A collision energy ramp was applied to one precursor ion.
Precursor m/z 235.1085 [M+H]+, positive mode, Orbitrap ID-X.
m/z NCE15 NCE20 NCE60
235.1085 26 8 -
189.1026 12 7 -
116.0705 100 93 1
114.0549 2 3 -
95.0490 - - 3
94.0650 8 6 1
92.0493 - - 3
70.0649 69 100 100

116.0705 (C5H10NO2+) dominates at low energy and 70.0649 (C4H8N+) at high energy.
What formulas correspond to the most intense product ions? 189.1026 C11H13N2O+; 116.0705 C5H10NO2+; 70.0649 C4H8N+
So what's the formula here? C12H14N2O3
Best-matching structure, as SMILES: O=C(O)C1CCCN1C(=O)Nc1ccccc1
